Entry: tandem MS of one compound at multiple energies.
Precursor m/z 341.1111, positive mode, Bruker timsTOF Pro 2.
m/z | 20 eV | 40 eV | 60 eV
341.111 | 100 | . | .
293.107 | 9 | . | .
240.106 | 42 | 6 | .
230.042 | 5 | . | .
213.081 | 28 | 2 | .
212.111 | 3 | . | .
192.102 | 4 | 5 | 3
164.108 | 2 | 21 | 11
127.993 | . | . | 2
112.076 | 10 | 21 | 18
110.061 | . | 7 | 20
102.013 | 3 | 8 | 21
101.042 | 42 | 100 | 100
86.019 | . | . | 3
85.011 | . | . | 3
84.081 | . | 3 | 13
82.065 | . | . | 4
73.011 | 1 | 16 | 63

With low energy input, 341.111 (C14H21N4O2S2+) is the prominent product ion; with high energy input, 101.042 (C5H9S+) is.
Name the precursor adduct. [M+H]+
Fragmentation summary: 240.106 C12H18NO2S+, 213.081 C8H13N4OS+, 164.108 C10H14NO+, 112.076 C6H10NO+, 110.061 C6H8NO+, 102.013 C2H4N3S+, 101.042 C5H9S+, 84.081 C5H10N+
What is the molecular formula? C14H20N4O2S2
Proposed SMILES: CSC1(C(=O)N2CCC(C(=O)Nc3nncs3)CC2)CCC1
